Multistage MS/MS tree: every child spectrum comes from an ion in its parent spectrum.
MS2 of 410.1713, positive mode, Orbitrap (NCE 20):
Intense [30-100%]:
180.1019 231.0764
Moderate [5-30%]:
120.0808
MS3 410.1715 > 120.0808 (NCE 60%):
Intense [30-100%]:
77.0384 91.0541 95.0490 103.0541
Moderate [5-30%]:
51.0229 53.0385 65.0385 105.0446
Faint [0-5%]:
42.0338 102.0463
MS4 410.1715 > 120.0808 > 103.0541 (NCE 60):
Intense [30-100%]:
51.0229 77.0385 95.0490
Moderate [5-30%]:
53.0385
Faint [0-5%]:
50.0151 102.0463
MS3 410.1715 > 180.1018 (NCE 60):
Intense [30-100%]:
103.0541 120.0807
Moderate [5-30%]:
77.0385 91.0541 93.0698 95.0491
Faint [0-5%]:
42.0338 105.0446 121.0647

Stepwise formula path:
C22H24N3O5+ -(C14H14N2O5)-> C8H10N+ -(H3N)-> C8H7+
C22H24N3O5+ -(C12H10N2O3)-> C10H14NO2+
adduct	[M+H]+
formula	C22H23N3O5
class	Amino acids, peptides, and analogues
smiles	COC(=O)C(Cc1ccccc1)NC(=O)CCC1NC(=O)c2ccccc2NC1=O
